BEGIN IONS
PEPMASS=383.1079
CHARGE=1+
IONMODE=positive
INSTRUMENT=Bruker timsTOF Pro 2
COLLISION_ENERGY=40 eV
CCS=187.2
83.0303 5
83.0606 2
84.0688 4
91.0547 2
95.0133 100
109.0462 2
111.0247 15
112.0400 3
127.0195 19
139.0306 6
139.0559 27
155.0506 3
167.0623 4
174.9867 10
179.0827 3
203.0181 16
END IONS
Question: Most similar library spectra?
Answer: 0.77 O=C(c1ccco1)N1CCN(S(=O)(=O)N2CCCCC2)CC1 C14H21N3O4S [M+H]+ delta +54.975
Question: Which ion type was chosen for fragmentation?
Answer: [M+H]+
Question: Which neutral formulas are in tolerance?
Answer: C10H25ClFN4O4PS (-0.1 ppm), C19H23ClO4S (+0.2 ppm), C17H19FN2O5S (+2.0 ppm), C14H20F6O3S (-8.1 ppm), C13H21F2N4O3PS (-8.8 ppm); 168 CHNOPSFCl formulas within 10 ppm
Question: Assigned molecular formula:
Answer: C17H19FN2O5S
Question: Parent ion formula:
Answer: C17H20FN2O5S+
Question: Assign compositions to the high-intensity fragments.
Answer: 203.0181 C8H8FO3S+, 174.9867 C6H4FO3S+, 139.0559 C8H8FO+, 111.0247 C6H4FO+, 95.0133 C5H3O2+
Question: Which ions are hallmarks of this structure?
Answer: 109.0462 = fluorobenzyl
Question: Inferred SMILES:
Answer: CCOc1cc(S(=O)(=O)N2CCN(C(=O)c3ccco3)CC2)ccc1F
Question: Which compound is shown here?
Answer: 1-(3-ethoxy-4-fluorobenzenesulfonyl)-4-(furan-2-carbonyl)piperazine
